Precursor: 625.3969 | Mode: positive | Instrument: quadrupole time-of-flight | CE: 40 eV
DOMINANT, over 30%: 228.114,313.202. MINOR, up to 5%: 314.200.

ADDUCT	[2M+H]+
FORMULA	C18H24N4O
FRAGMENTS	313.202 C18H25N4O+; 228.114 C13H14N3O+
GROUPS	amide, tertiary amine, benzene ring, piperazine, pyrazole
SMILES	C(c1ccccc1)c1cc(C(=O)N2CCN(C)CC2(C)C)[nH]n1
